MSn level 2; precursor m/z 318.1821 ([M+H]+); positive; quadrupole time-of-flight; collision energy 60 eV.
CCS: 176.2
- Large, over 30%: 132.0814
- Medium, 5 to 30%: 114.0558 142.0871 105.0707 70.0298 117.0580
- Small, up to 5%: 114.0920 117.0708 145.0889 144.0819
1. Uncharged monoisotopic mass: 317.1739
2. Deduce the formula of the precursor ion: C17H24N3O3+
3. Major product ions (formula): 142.0871 C7H12NO2+; 132.0814 C9H10N+; 114.0558 C5H8NO2+; 105.0707 C8H9+; 70.0298 C3H4NO+
4. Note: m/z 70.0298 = C3H4NO+
5. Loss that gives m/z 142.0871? C10H12N2O
6. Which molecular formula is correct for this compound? C17H23N3O3
7. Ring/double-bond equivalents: 8
8. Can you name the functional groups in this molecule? amide, tertiary amine, benzene ring, morpholine
9. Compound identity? 2-[3-(morpholin-4-yl)-3-oxopropyl]-1,2,3,4-tetrahydroisoquinoline-1-carboxamide
10. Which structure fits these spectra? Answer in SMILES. NC(=O)C1c2ccccc2CCN1CCC(=O)N1CCOCC1
